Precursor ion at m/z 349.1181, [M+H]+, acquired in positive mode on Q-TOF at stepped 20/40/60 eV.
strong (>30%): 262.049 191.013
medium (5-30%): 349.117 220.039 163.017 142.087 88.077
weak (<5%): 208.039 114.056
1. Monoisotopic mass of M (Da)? 348.1097
2. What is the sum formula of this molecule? C15H16F4N2O3
3. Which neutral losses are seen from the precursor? C4H9NO (morpholine) to 262.049
4. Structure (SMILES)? O=C(NCCC(=O)N1CCOCC1)c1ccc(F)c(C(F)(F)F)c1
